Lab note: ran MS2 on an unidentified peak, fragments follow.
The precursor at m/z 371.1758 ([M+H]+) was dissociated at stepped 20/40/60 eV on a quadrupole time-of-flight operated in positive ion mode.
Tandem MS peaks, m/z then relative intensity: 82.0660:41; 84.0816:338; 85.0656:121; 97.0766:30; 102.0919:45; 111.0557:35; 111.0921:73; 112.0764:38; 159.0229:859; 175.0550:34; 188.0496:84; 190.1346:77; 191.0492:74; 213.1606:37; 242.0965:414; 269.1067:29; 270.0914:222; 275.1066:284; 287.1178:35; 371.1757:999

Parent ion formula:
C16H27N4O4S+
Major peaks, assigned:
275.1066 C11H19N2O4S+, 270.0914 C11H16N3O3S+, 242.0965 C10H16N3O2S+, 85.0656 C5H9O+, 84.0816 C5H10N+
Which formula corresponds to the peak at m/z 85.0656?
C5H9O+
Are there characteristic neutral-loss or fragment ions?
84.0816 = tetrahydropyridinium (piperidine type)
Which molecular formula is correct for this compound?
C16H26N4O4S
Resolved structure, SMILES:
S(=O)(=O)(c1c(C)n[nH]c1C)N1CCCC(C(=O)NC2CCOCC2)C1
